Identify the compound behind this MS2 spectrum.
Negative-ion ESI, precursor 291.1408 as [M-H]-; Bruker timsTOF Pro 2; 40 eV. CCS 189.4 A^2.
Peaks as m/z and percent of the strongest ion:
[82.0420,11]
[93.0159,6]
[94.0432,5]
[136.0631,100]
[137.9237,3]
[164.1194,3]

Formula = C13H20N6S
Name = 5-(cyclohexylmethyl)-N-[(1-methyl-1H-1,2,3-triazol-5-yl)methyl]-1,3,4-thiadiazol-2-amine
Smiles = Cn1nncc1CNc1nnc(CC2CCCCC2)s1
